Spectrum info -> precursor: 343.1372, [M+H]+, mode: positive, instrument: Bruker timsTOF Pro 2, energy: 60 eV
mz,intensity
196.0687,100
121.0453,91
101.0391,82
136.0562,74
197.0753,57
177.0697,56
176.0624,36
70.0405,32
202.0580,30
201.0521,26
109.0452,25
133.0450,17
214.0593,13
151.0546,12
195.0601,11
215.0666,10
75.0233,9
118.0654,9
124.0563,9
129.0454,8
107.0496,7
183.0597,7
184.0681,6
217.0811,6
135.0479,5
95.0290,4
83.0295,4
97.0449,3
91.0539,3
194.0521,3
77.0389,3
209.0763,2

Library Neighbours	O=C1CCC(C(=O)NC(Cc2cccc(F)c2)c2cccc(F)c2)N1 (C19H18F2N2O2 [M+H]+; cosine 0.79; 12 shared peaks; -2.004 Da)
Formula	C18H16F2N4O
Fragments	136.0562 C8H7FN+; 121.0453 C8H6F+; 101.0391 C8H5+
Smiles	O=C(Cn1cncn1)NC(Cc1cccc(F)c1)c1cccc(F)c1
Name	N-[1,2-bis(3-fluorophenyl)ethyl]-2-(1H-1,2,4-triazol-1-yl)acetamide
